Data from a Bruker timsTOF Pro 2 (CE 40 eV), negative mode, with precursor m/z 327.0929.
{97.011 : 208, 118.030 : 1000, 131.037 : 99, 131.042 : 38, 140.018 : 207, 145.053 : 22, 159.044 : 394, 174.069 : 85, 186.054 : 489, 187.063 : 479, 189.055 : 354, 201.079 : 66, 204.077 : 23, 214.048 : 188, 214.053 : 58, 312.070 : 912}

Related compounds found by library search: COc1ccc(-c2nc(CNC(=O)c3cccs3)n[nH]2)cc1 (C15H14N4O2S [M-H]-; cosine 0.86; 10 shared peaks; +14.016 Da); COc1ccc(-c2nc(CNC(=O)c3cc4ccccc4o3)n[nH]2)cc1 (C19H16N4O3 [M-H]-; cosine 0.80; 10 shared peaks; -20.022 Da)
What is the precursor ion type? [M-H]-
What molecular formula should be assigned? C16H16N4O2S
Rings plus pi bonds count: 11
Structure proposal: COc1ccc(-c2nc(CNC(=O)c3ccc(C)s3)n[nH]2)cc1
Which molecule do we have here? N-{[5-(4-methoxyphenyl)-1H-1,2,4-triazol-3-yl]methyl}-5-methylthiophene-2-carboxamide
